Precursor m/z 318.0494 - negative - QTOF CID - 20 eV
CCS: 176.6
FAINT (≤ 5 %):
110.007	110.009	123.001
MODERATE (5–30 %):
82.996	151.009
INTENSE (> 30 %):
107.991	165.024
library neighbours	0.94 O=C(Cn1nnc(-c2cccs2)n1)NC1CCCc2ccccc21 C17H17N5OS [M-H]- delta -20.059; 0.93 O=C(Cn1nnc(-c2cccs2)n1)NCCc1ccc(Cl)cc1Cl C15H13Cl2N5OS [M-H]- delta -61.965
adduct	[M-H]-
candidate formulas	C15H8F3N3O2 (-0.6 ppm), C13H13N5OS2 (+1.6 ppm), C9H19ClFN3O2S2 (-7.7 ppm); 76 CHNOPSFCl formulas within 10 ppm
formula	C13H13N5OS2
fragments	165.024 C6H5N4S-, 151.009 C5H3N4S-, 82.996 C4H3S-
smiles	O=C(Cn1nnc(-c2cccs2)n1)NCCc1cccs1
